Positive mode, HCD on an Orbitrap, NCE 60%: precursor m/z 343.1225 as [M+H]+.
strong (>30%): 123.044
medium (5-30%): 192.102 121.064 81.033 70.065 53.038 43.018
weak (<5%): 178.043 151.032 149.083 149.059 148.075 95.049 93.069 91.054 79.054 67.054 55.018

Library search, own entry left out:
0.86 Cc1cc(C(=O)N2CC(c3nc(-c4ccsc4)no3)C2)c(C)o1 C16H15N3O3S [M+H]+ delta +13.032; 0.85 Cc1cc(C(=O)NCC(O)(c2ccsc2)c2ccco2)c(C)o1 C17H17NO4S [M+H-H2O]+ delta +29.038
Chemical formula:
C17H18N4O2S
PRECURSOR_FORMULA:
C17H19N4O2S+
Exercise: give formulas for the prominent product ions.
192.102 C11H14NO2+; 123.044 C7H7O2+; 81.033 C5H5O+; 70.065 C4H8N+; 53.038 C4H5+
Neutral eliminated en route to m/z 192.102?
C6H5N3S
Top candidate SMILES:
Cc1cc(C(=O)N2CCN(c3ncnc4ccsc34)CC2)c(C)o1
Assigned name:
1-(2,5-dimethylfuran-3-carbonyl)-4-{thieno[3,2-d]pyrimidin-4-yl}piperazine
